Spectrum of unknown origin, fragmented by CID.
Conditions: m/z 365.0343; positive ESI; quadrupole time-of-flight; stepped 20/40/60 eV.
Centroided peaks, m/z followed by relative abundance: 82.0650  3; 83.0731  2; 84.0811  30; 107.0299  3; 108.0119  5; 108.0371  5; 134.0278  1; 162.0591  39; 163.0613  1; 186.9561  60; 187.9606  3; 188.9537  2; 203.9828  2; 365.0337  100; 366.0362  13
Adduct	[M+H]+
Formula	C13H18BrFN2O2S
Groups	secondary amine; sulfonamide; benzene ring; piperidine; aryl fluoride; aryl bromide
Smiles	CS(=O)(=O)N1CCC(NCc2cc(Br)ccc2F)CC1
Name	N-[(5-bromo-2-fluorophenyl)methyl]-1-methanesulfonylpiperidin-4-amine
